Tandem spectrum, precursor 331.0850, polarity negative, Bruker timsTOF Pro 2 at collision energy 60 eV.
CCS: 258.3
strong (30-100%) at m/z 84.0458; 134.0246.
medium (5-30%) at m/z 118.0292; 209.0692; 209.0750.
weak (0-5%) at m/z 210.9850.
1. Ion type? [M+Cl]-
2. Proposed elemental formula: C17H16N2O3
3. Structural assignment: O=C(Nc1ccccc1O)c1cccc(NC(=O)C2CC2)c1
